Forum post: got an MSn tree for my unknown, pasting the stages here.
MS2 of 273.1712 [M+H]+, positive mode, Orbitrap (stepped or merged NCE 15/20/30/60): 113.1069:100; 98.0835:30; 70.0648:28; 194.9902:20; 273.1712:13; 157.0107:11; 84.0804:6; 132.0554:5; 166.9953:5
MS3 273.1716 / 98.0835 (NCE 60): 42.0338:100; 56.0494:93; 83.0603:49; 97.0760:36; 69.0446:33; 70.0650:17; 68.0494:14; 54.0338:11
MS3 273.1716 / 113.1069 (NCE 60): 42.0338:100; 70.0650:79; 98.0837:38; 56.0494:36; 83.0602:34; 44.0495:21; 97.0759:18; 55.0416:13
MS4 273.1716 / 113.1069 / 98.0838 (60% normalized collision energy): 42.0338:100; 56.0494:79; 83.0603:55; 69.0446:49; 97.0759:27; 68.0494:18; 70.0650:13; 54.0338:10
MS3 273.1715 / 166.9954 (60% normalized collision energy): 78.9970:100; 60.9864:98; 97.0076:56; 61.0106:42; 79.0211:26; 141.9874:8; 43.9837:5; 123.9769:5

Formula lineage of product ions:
C15H21N4O+, minus C10H11N2O gives C5H10N2+
C15H21N4O+, minus C9H8N2O gives C6H13N2+, minus CH3 gives C5H10N2+
What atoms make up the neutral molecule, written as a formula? C15H20N4O. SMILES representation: CC1CN(Cc2nc(Cc3ccccc3)no2)CCN1.
